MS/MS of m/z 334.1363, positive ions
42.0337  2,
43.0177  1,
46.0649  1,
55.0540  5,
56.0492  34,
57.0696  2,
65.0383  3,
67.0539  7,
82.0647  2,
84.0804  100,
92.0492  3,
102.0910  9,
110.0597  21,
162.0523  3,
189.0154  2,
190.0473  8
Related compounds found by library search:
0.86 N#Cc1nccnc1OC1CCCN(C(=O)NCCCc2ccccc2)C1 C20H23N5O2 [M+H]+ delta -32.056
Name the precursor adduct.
[M+H]+
Composition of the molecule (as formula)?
C14H18F3N3O3
Functional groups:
alcohol, urea, pyridine, piperidine, trifluoromethyl
Putative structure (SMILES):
O=C(NCc1cccnc1OCC(F)(F)F)N1CCCC(O)C1
Molecule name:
3-hydroxy-N-{[2-(2,2,2-trifluoroethoxy)pyridin-3-yl]methyl}piperidine-1-carboxamide
Instrument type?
Orbitrap ID-X
Which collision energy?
NCE 60%
